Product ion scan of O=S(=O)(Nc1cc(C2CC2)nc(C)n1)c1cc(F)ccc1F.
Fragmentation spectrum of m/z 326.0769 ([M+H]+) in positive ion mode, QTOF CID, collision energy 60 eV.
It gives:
large (over 30%): 80.0495, 107.0608, 81.0571, 113.0202
medium (5 to 30%): 134.0717, 148.0872, 123.0917, 121.0761, 91.0419, 93.0452
small (up to 5%): 141.0263, 122.0828, 109.0748, 101.0199, 68.0496, 67.0411, 95.0607
